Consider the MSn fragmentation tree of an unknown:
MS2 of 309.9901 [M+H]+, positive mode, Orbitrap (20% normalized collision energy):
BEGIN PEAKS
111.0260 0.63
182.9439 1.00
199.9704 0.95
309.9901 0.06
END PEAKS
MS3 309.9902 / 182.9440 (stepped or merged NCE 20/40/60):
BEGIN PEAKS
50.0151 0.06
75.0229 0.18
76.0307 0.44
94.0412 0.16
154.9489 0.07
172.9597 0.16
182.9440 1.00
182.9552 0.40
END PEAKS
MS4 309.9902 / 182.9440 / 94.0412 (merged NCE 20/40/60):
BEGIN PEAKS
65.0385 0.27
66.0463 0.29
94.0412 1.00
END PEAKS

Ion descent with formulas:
C13H13BrNOS+, minus C6H9NS gives C7H4BrO+
FORMULA: C13H12BrNOS
SMILES: O=C(NCCc1cccs1)c1ccccc1Br
NAME: 2-bromo-N-[2-(thiophen-2-yl)ethyl]benzamide
